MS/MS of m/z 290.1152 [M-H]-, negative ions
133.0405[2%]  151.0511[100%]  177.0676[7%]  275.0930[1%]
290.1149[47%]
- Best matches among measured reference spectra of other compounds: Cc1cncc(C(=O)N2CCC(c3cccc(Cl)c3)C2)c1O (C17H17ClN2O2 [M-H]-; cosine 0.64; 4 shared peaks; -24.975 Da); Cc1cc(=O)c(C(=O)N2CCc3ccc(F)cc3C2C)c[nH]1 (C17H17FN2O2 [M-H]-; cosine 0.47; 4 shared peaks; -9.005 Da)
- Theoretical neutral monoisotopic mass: 291.1219
- Formula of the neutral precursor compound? C14H17N3O4
- Fragment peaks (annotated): 177.0676 C9H9N2O2-, 151.0511 C7H7N2O2-
- Structural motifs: amide; imide; methoxy; pyridine
- Can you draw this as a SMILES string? COc1ccc(C(=O)NC2CC(=O)N(C(C)C)C2=O)cn1
- Which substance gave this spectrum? N-[2,5-dioxo-1-(propan-2-yl)pyrrolidin-3-yl]-6-methoxypyridine-3-carboxamide
- Which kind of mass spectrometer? Bruker timsTOF Pro 2
- Collision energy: 20 eV
- CCS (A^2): 171.6
